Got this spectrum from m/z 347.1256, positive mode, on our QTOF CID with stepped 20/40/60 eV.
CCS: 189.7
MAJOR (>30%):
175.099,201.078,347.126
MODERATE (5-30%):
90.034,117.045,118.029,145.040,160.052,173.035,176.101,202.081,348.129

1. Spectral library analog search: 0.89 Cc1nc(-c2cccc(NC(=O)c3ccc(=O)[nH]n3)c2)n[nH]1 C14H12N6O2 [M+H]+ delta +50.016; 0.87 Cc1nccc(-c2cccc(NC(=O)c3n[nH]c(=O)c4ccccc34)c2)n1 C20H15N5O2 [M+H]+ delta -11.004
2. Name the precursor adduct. [M+H]+
3. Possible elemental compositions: C15H23FN2O2S2 (-0.5 ppm), C18H14N6O2 (+1.4 ppm), C10H18F4N6OS (-4.5 ppm), C15H15F5N4 (-9.7 ppm); 89 CHNOPSFCl formulas within 10 ppm
4. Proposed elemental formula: C18H14N6O2
5. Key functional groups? amide, benzene ring
6. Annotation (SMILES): Cn1cnnc1-c1cccc(NC(=O)c2n[nH]c(=O)c3ccccc23)c1
